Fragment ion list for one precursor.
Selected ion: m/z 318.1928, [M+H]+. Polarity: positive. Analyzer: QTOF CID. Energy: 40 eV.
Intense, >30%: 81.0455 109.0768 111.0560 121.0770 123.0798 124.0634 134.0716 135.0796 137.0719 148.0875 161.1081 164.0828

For [M+H]+ the neutral molecule weighs 318.1928 - 1.0073 = 317.1855.
15 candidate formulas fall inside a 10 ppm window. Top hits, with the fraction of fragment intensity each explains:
C16H23N5O2 +1.1 ppm, 100%
C13H24FN5O3 -2.5 ppm, 68%
C14H28N3O3P -4.1 ppm, 68%
C14H22F3N5 +8.8 ppm, 84%
C13H27N5O2S -9.5 ppm, 68%
No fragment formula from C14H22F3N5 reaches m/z 111.0560, yet C16H23N5O2 explains it as C5H7N2O+.
On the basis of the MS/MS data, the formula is C16H23N5O2 (+1.1 ppm; 8 rings and double bonds).
Identify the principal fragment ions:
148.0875 C8H10N3+, loss of C8H14N2O2
137.0719 C7H9N2O+, loss of C9H15N3O
134.0716 C7H8N3+, loss of C9H16N2O2
121.0770 C7H9N2+, loss of C9H15N3O2
111.0560 C5H7N2O+, loss of C11H17N3O
109.0768 C6H9N2+, loss of C10H15N3O2
81.0455 C4H5N2+, loss of C12H19N3O2
Rough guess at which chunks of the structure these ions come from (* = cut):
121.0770 *C(*)c1ccnn1C(C)C
111.0560 *c1ccnc(OC)n1
109.0768 *c1ccnn1C(C)C
81.0455 *c1ccnc(*)n1
Identified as COc1nccc(CNC2CCOC2c2ccnn2C(C)C)n1 (molecular formula C16H23N5O2).
